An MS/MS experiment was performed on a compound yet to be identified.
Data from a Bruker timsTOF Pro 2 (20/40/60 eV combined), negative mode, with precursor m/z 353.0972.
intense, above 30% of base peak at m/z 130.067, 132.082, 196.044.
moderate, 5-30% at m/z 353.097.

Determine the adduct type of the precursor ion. [M-H]-. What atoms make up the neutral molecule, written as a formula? C19H18N2O3S. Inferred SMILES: c12ccccc1[nH]c(C)c2C(=O)N(C)C1CS(=O)(=O)c2ccccc21. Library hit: N-(1,1-dioxo-2,3-dihydro-1lambda6-benzothiophen-3-yl)-N,2-dimethyl-1H-indole-3-carboxamide.
